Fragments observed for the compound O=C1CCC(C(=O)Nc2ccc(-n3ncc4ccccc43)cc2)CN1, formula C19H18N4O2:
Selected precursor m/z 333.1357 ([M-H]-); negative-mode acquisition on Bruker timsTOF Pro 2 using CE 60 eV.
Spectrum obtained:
peak_list = [
    (70.029, 4, "C3H4NO-"),
    (102.035, 100, "C7H4N-"),
    (105.048, 2),
    (208.089, 18, "C13H10N3-"),
    (208.099, 3),
    (234.067, 13, "C14H8N3O-")
]
Ion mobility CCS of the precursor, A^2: 189.8
